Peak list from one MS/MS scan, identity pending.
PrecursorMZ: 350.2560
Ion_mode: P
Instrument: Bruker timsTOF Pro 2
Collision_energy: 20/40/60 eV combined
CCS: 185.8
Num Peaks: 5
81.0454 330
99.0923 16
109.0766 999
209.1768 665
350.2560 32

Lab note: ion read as [M+H]+, so M = 350.2560 - 1.0073 = 349.2487 Da.
Elemental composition C18H31N5O2 (+2.7 ppm, RDBE 6), picked from 11 formulas within 10 ppm.
Fragment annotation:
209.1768 C11H21N4+, loss of C7H11NO2
109.0766 C6H9N2+, loss of C12H23N3O2
81.0454 C4H5N2+, loss of C14H27N3O2
Substructure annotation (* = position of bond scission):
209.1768 *N1CCCN(Cc2cnn(CC)c2)CC1
109.0766 *Cc1cnn(CC)c1
With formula C18H31N5O2, the structure that explains the spectrum is CCn1cc(CN2CCCN(C(=O)NC3CCCC3OC)CC2)cn1.
